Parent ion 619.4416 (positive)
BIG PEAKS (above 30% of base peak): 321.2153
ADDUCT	[2M+Na]+
NEUTRAL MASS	298.2256
FORMULA	C16H30N2O3
RDBE	3
INSTRUMENT	Bruker timsTOF Pro 2
COLLISION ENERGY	40 eV
CCS	247.0
